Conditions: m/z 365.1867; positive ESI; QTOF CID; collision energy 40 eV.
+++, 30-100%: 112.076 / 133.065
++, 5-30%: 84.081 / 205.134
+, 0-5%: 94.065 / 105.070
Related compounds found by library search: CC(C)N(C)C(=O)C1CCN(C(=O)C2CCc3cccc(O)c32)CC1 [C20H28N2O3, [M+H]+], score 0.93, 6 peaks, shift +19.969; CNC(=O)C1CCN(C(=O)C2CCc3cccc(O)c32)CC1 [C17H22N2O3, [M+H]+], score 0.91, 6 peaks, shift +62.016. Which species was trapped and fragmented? [M+H]+. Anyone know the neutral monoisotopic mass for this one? 364.1787. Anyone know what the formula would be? C22H24N2O3. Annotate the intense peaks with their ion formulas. 205.134 C12H17N2O+; 133.065 C9H9O+; 112.076 C6H10NO+; 105.070 C8H9+; 94.065 C6H8N+; 84.081 C5H10N+. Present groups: amide; benzene ring; piperidine. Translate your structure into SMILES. O=C(Nc1ccccc1)C1CCN(C(=O)Cc2ccc3c(c2)CCO3)CC1.
